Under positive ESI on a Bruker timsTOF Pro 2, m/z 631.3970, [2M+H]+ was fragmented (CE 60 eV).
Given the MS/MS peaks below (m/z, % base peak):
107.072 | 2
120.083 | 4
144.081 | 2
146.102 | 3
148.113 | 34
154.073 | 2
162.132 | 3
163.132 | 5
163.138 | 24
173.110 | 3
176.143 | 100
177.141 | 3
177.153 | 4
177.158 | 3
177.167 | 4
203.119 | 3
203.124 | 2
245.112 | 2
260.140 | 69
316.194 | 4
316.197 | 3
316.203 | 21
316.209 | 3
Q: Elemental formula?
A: C18H25N3O2
Q: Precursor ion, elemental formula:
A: C36H51N6O4+
Q: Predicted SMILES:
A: c1cc(C(C)(C)C)ccc1N(C)Cc1cc(=O)n(C)c(=O)n1C
